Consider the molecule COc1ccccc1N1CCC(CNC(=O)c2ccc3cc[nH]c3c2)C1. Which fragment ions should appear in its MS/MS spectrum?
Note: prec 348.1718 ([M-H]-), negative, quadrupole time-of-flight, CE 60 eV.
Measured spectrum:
**ABUNDANT (over 30%)** 115.042 [C8H5N-] / 116.050 [C8H6N-] / 171.057 [C10H7N2O-]
**LESS ABUNDANT (5 to 30%)** 114.034 [C8H4N-] / 118.030 [C7H4NO-] / 199.087 [C12H11N2O-]
**LOW ABUNDANCE (up to 5%)** 159.056 [C9H7N2O-] / 169.039
CCS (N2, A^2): 199.8
